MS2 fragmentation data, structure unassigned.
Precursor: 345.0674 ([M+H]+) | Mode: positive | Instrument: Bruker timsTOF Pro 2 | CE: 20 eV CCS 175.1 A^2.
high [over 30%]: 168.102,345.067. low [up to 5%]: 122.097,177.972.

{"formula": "C14H17ClN2O4S", "smiles": "O=C(O)C1CC2CCCCC2N1S(=O)(=O)c1cncc(Cl)c1", "name": "1-[(5-chloropyridin-3-yl)sulfonyl]-octahydro-1H-indole-2-carboxylic acid"}
